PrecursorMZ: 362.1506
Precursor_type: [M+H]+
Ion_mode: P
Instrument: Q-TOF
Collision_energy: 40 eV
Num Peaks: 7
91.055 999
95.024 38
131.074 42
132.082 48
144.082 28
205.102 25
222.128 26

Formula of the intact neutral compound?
C21H19N3O3
Main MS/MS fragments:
132.082 C9H10N+; 131.074 C9H9N+; 95.024 C4H3N2O+; 91.055 C7H7+
List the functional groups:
carboxylic acid; amide; benzene ring; pyrazole
Tentative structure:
O=C(NC1(C(=O)O)Cc2ccccc2C1)c1cnn(Cc2ccccc2)c1
